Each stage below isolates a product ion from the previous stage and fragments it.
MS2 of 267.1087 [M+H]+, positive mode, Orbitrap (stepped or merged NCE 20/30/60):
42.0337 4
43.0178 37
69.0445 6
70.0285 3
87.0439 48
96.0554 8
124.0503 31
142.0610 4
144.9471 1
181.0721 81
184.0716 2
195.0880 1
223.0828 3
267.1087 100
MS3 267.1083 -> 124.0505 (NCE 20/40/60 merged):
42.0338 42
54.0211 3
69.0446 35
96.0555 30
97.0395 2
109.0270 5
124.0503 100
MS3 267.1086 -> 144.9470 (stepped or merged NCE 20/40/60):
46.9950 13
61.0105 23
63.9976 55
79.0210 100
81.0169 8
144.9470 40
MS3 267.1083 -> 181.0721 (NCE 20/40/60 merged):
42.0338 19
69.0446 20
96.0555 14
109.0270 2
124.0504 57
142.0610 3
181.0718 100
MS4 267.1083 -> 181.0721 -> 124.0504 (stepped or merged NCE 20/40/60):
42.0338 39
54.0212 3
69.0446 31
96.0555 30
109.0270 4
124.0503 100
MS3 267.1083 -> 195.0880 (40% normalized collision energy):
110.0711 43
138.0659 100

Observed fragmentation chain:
C11H15N4O4+ -(C4H6O2)-> C7H9N4O2+ -(C2H3NO)-> C5H6N3O+
C11H15N4O4+ -(C3H4O2)-> C8H11N4O2+
1. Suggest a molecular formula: C11H14N4O4
2. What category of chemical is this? Purines and purine derivatives
3. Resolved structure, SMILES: Cn1c(=O)c2c(ncn2CC2OCCO2)n(C)c1=O
4. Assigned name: Doxofylline
